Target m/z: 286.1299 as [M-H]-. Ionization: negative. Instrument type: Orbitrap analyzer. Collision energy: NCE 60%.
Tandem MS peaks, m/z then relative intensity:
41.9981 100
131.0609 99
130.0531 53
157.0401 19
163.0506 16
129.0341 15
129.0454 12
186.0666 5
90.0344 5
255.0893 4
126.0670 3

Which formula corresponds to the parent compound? C14H17N5O2. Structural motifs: amide; urea; benzene ring; pyrazole. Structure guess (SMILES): CNC(=O)NC1CN(C(=O)Cc2ccc3cn[nH]c3c2)C1.
